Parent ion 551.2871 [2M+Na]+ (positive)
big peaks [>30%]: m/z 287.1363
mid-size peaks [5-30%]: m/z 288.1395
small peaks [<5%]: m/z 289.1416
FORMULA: C14H20N2O3
FRAGMENTS: 287.1363 C14H20N2NaO3+
INSTRUMENT: Bruker timsTOF Pro 2
COLLISION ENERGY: 40 eV
CCS: 238.5
